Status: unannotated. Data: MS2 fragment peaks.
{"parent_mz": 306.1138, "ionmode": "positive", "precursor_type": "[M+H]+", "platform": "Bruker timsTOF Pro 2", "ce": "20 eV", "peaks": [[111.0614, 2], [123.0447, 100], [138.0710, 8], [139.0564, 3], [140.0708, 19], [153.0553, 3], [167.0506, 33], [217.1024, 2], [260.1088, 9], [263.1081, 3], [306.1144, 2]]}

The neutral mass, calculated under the [M+H]+ assumption, is 306.1138 - 1.0073 = 305.1065 Da.
With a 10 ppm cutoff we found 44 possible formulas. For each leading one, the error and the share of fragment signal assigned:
C16H16FNO4 +0.6 ppm, 100%
C9H16FN7O2S -1.6 ppm, 100%
C13H17F2NO5 -3.1 ppm, 100%
C9H13F2N7O3 +5.7 ppm, 100%
Both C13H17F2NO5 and C16H16FNO4 rationalize the MS/MS pattern to the same extent, and the correct formula is C16H16FNO4 (+0.6 ppm, RDBE 9).
Major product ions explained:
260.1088 C15H15FNO2+, loss of formic acid (or H2O + CO) (CH2O2)
167.0506 C9H8FO2+, loss of C7H9NO2
140.0708 C7H10NO2+, loss of C9H7FO2
139.0564 C8H8FO+, loss of C8H9NO3
138.0710 C8H9FN+, loss of C8H8O4
Which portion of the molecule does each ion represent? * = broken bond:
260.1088 *C(NC(=O)c1oc(C)cc1C)c1ccc(F)c(C)c1
167.0506 *C(C(=O)O)c1ccc(F)c(C)c1
140.0708 *NC(=O)c1oc(C)cc1C
138.0710 *NC(*)c1ccc(F)c(C)c1
Result: 2-[(3,5-dimethylfuran-2-yl)formamido]-2-(4-fluoro-3-methylphenyl)acetic acid | C16H16FNO4 | Cc1cc(C)c(C(=O)NC(C(=O)O)c2ccc(F)c(C)c2)o1
Because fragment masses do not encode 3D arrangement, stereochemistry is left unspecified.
